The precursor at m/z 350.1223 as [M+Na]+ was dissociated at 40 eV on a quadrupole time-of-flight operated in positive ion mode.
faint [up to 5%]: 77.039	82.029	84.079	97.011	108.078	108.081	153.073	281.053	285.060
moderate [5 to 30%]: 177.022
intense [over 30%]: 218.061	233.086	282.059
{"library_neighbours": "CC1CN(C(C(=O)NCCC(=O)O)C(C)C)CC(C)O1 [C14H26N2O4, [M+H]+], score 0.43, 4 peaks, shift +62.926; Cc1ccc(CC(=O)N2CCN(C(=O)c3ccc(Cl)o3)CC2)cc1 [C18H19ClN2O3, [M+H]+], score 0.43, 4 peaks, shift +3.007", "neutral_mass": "327.1327", "formula": "C16H25NO2S2", "fragments": "282.059 C11H17NNaO2S2+, 233.086 C11H16NNaOS+, 218.061 C10H13NNaOS+", "smiles": "CC(C)(C)C(NC(=O)CS(=O)C1CCCC1)c1cccs1", "name": "2-(cyclopentanesulfinyl)-N-[2,2-dimethyl-1-(thiophen-2-yl)propyl]acetamide"}
